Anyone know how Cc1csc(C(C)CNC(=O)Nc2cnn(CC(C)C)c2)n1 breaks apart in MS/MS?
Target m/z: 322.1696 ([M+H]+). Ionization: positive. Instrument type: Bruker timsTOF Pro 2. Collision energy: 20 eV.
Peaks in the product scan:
**Big peaks (over 30%)** 183.059 [C8H11N2OS+]; 157.080 [C7H13N2S+]
**Mid-size peaks (5 to 30%)** 322.170 [C15H24N5OS+]; 166.098 [C8H12N3O+]; 140.119 [C7H14N3+]; 140.053 [C7H10NS+]; 128.053 [C6H10NS+]
Collision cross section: 182.5
